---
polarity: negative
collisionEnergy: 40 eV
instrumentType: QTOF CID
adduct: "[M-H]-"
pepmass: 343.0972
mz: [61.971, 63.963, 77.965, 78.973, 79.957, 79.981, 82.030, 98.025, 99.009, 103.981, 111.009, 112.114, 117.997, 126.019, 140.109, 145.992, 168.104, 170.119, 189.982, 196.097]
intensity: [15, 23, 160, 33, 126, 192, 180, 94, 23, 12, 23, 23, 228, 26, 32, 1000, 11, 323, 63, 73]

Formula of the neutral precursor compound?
C14H20N2O6S
Annotated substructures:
ester; amide; sulfonamide; furan
Suggested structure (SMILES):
CC1CCC(NC(=O)COC(=O)c2ccc(S(N)(=O)=O)o2)CC1
